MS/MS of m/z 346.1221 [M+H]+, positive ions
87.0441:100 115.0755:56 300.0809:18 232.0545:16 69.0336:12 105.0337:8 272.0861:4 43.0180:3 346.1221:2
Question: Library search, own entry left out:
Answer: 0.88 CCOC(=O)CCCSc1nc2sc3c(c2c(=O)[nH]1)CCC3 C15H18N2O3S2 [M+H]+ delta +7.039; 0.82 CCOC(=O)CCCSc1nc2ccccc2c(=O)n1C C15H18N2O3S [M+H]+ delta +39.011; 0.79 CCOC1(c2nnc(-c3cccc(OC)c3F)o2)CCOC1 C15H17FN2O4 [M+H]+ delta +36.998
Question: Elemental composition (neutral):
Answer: C17H19N3O3S
Question: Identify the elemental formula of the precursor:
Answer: C17H20N3O3S+
Question: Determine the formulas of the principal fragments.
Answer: 300.0809 C15H14N3O2S+; 115.0755 C6H11O2+; 87.0441 C4H7O2+
Question: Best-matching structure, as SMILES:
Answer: CCOC(=O)CCCSc1ccc(NC(=O)c2ccccc2)nn1
Question: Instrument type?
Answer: Orbitrap ID-X
Question: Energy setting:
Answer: NCE 30%
